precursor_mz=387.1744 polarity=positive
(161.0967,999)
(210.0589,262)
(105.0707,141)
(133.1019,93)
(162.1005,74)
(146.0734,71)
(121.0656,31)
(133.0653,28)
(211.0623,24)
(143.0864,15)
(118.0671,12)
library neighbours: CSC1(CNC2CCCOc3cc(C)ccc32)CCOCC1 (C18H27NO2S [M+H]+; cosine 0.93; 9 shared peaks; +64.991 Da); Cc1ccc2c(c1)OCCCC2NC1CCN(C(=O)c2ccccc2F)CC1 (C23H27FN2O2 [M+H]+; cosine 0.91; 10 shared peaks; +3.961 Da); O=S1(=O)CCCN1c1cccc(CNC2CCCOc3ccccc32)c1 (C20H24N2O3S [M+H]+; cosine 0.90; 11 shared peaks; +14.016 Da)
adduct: [M+H]+
candidate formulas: C14H32ClN4O2PS (-0.2 ppm), C21H26N2O3S (+1.8 ppm), C24H22F4 (+3.5 ppm), C16H27ClN6OS (+4.1 ppm); 100 CHNOPSFCl formulas within 10 ppm
formula: C21H26N2O3S
fragments: 210.0589 C10H12NO2S+, 161.0967 C11H13O+, 146.0734 C10H10O+, 133.1019 C10H13+, 105.0707 C8H9+
smiles: Cc1ccc2c(c1)OCCCC2NCc1cccc(N2CCCS2(=O)=O)c1
instrument: Bruker timsTOF Pro 2
collision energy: 40 eV
ccs: 191.7
